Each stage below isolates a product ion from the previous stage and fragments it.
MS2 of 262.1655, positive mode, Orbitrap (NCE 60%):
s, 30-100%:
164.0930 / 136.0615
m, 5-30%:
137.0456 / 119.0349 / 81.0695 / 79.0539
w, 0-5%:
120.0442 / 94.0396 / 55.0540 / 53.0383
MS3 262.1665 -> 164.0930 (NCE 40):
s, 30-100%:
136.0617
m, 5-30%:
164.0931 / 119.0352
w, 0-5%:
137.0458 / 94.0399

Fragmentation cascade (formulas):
C13H20N5O+ -(C6H10O)-> C7H10N5+
Q: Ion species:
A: [M+H]+
Q: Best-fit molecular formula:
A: C13H19N5O
Q: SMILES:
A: CCn1cnc2c(NC3CCC(O)CC3)ncnc21
